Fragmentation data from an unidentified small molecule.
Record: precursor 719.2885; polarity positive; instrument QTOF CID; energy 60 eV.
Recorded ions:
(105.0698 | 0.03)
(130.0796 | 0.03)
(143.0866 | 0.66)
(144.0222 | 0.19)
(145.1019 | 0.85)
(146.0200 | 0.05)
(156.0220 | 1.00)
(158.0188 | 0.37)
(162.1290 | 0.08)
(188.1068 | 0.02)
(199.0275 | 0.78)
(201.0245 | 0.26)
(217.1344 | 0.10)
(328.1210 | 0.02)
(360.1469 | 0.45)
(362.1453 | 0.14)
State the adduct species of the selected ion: [2M+H]+
So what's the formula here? C19H22ClN3O2
Output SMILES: COc1ncc(CNC(=O)N2CC(Cc3cccc(C)c3)C2)cc1Cl
Can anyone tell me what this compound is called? N-[(5-chloro-6-methoxypyridin-3-yl)methyl]-3-[(3-methylphenyl)methyl]azetidine-1-carboxamide
